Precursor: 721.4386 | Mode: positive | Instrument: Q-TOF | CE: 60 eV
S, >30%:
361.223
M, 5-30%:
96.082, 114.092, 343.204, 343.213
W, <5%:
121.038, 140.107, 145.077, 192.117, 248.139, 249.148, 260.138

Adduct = [2M+H]+
Formula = C19H28N4O3
Smiles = Cc1cnc(C(=O)N2CC(C)(C)OC3(CN(CC4(O)CCC4)C3)C2)cn1
